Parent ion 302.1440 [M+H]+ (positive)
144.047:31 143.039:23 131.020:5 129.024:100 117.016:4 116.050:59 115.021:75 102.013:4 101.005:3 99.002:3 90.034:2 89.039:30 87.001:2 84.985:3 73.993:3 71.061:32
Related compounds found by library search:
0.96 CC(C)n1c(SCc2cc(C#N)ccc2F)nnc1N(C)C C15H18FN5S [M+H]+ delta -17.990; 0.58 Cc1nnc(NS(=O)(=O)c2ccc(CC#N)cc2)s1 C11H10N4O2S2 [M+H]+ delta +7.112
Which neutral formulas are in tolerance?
C15H19N5S (+2.0 ppm), C9H21F2N5O2S (-5.6 ppm), C11H25ClFN3OS (-7.9 ppm), C8H24N5O3PS (+9.9 ppm); 28 CHNOPSFCl formulas within 10 ppm
Provide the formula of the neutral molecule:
C15H19N5S
Main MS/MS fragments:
144.047 C4H8N4S+, 143.039 C4H7N4S+, 116.050 C8H6N+, 89.039 C7H5+
Please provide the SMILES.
CC(C)n1c(SCc2ccccc2C#N)nnc1N(C)C
MS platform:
Bruker timsTOF Pro 2
Energy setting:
60 eV
CCS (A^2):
165.5
